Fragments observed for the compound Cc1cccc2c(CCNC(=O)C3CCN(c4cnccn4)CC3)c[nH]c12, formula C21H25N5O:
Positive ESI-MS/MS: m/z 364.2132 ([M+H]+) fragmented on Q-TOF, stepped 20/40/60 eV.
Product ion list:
DOMINANT (over 30%): 108.057, 158.097, 190.098, 364.214
INTERMEDIATE (5 to 30%): 134.072, 143.074, 162.104
MINOR (up to 5%): 172.088
CCS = 178.0
